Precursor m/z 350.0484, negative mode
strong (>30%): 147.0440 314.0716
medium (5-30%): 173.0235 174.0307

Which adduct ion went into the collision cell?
[M+Cl]-
Neutral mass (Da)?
315.0790
Identify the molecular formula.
C14H13N5O2S
Give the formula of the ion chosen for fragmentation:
C14H13ClN5O2S-
Label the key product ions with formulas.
314.0716 C14H12N5O2S-
Deduced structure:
C(=O)(Cc1cccs1)Nc1cc(OC)cc(-n2cnnn2)c1
Instrument:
Orbitrap ID-X
CE:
stepped or merged NCE 15/20/60
